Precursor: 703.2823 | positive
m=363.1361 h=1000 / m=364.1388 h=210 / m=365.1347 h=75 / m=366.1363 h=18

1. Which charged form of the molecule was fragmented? [2M+Na]+
2. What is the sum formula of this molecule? C16H24N2O4S
3. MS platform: Bruker timsTOF Pro 2
4. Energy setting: 40 eV
5. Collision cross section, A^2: 256.2
